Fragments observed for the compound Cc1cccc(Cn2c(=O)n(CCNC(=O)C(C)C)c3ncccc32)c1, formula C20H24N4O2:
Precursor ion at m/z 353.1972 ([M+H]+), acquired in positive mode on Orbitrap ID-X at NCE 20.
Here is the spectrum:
105.0701[5%]  114.0914[21%]  240.1127[4%]  266.1285[24%]  283.1553[24%]  353.1968[100%]
